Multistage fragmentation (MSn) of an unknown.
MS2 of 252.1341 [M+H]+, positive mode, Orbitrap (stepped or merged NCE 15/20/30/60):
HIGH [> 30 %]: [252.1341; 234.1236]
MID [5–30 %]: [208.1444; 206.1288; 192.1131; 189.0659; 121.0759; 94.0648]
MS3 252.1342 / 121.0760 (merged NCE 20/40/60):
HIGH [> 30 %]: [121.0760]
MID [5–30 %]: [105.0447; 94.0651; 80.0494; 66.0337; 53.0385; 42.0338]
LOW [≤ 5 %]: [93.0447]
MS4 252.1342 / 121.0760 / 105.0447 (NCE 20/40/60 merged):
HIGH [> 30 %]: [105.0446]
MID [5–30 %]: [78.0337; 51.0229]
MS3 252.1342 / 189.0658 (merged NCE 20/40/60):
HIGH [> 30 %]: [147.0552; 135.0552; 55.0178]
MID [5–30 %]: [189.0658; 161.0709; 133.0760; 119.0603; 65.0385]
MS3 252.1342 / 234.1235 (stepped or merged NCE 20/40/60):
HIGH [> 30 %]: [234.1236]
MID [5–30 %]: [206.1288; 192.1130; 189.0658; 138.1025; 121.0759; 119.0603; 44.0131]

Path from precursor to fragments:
C12H18N3O3+, minus C5H9NO3 gives C7H9N2+, minus CH4 gives C6H5N2+
C12H18N3O3+, minus C2H9NO gives C10H9N2O2+
C12H18N3O3+, minus H2O gives C12H16N3O2+
formula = C12H17N3O3
smiles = CCN1C(=O)CCC(C(=O)O)C1c1cnn(C)c1
name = 1-ethyl-2-(1-methyl-1H-pyrazol-4-yl)-6-oxopiperidine-3-carboxylic acid
